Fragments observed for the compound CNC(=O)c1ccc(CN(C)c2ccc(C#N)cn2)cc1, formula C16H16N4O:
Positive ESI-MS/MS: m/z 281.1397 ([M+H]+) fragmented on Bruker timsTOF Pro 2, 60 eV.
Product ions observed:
77.0398 Th / 122, 78.0474 Th / 67, 79.0550 Th / 30, 89.0395 Th / 116, 90.0473 Th / 253, 91.0551 Th / 192, 103.0299 Th / 22, 103.0553 Th / 24, 104.0506 Th / 40, 105.0584 Th / 65, 107.0501 Th / 86, 118.0419 Th / 67, 118.0654 Th / 28, 119.0738 Th / 127, 120.0814 Th / 999
Ion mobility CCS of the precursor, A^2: 173.9
